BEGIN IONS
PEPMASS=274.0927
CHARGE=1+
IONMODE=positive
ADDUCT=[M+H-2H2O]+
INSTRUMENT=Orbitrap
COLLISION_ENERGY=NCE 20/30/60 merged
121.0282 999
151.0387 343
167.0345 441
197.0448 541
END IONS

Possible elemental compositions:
C14H22Cl2FNO (+1.0 ppm), C11H19NO9 (+1.8 ppm), C13H16FN5OS (+1.9 ppm); 18 CHNOPSFCl formulas within 5 ppm
Top-ranked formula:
C11H19NO9
Formula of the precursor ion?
C11H16NO7+
What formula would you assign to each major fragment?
197.0448 C9H9O5+; 167.0345 C8H7O4+
Likely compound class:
Organic oxygen compounds > Organooxygen compounds > Carbohydrates and carbohydrate conjugates
Natural-product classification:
Carbohydrates > Aminosugars and aminoglycosides
Substructures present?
carboxylic acid; amide; alcohol
Which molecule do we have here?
N-acetylneuraminic acid
Resolved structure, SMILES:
CC(=O)NC1C(O)CC(O)(C(=O)O)OC1C(O)C(O)CO
Predominant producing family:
Hominidae
